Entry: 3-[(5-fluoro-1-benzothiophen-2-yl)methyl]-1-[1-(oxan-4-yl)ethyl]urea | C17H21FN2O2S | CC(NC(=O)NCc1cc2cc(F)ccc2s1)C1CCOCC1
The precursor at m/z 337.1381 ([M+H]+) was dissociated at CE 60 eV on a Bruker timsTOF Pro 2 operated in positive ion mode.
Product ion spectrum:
high (30-100%)	165.0171 [C9H6FS+]
mid (5-30%)	145.0111 [C9H5S+]; 121.0452; 167.0124
low (0-5%)	95.0860 [C7H11+]; 133.0451; 101.0385; 67.0546 [C5H7+]; 68.9797
Ion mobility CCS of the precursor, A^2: 176.2
